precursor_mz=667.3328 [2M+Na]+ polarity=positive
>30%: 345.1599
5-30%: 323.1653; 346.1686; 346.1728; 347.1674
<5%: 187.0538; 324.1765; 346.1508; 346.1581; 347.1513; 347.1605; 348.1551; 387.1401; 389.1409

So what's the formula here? C17H26N2O2S. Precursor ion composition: C34H52N4NaO4S2+. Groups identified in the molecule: amide, alcohol, piperidine, thiazole. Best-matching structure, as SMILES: Cc1nc(CC(C)C)c(C(=O)N2CC3CCCC(C2)C3O)s1. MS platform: Bruker timsTOF Pro 2. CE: 40 eV. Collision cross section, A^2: 265.1.
